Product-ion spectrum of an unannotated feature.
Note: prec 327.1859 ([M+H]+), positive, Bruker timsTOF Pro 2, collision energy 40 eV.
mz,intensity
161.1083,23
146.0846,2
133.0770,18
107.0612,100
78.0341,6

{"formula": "C15H26N4O2S", "smiles": "CCN(CC)S(=O)(=O)N(C)C1CCN(c2ccccn2)CC1"}
